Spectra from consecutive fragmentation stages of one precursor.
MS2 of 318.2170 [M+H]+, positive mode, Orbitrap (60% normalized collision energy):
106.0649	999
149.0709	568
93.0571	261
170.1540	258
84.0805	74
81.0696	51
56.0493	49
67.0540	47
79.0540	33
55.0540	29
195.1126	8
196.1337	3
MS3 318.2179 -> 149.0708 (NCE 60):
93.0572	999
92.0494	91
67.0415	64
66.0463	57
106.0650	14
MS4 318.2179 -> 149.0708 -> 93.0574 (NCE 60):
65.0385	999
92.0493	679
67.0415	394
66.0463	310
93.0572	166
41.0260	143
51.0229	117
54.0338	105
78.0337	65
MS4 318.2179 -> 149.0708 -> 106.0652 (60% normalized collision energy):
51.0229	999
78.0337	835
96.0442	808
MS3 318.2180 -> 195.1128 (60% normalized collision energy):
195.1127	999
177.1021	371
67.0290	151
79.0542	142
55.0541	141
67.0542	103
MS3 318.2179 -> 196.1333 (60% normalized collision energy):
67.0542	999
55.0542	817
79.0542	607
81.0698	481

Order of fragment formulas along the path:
C18H28N3O2+ -(C10H19NO)-> C8H9N2O+ -(C2H2NO)-> C6H7N+
C18H28N3O2+ -(C10H19NO)-> C8H9N2O+ -(CHNO)-> C7H8N+
C18H28N3O2+ -(C8H13N)-> C10H15N2O2+
C18H28N3O2+ -(C7H10N2)-> C11H18NO2+
Give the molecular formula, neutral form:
C18H27N3O2
Proposed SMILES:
C1(C2CCOCC2)CCN(C(=O)NCCc2cccnc2)CC1
